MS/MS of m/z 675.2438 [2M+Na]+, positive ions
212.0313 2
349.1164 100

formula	C18H18N2O4
fragments	349.1164 C18H18N2NaO4+
rdbe	11
smiles	O=C(NC1C2CCC(C2)C1C(=O)O)c1coc(-c2ccccc2)n1
instrument	Bruker timsTOF Pro 2
collision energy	40 eV
ccs	266.5
